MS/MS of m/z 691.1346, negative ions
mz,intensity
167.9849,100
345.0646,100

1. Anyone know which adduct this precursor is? [2M-H]-
2. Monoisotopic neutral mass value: 346.0711
3. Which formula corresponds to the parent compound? C13H13F3N4O2S
4. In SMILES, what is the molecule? c1ccc(CC(CO)NC(=O)Nc2nnc(C(F)(F)F)s2)cc1
5. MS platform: Bruker timsTOF Pro 2
6. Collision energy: 40 eV
7. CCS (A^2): 243.9
